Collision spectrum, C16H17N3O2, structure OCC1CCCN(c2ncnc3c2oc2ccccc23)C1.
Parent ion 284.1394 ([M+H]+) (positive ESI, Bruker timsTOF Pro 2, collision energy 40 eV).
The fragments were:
strong (>30%): 284.140
medium (5-30%): 170.048 171.056 186.067 198.067 212.082 224.082 225.091 266.130
weak (<5%): 159.056 184.064 185.062 211.077 252.114 254.129
CCS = 162.7
